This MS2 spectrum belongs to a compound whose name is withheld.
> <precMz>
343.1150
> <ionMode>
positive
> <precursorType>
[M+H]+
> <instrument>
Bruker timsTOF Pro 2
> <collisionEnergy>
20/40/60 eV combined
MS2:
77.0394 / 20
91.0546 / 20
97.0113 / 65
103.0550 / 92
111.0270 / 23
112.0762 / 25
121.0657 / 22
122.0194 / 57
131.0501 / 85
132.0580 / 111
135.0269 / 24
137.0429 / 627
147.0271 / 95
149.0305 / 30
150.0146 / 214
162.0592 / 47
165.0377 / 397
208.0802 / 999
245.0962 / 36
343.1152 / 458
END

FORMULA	C15H22N2O3S2
SMILES	N(CCN1CCS(=O)(=O)CC1)C(=O)C1CC1c1ccc(C)s1
NAME	N-[2-(1,1-dioxo-1lambda6-thiomorpholin-4-yl)ethyl]-2-(5-methylthiophen-2-yl)cyclopropane-1-carboxamide
